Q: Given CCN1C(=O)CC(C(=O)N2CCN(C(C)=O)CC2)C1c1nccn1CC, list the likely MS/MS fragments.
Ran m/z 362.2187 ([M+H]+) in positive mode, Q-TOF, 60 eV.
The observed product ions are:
Abundant (>30%): 82.0661,97.0767,110.0610,113.0718,133.0772,135.0924,137.0717,138.0559. Less abundant (5-30%): 105.0457,107.0610,152.1191,161.0722.
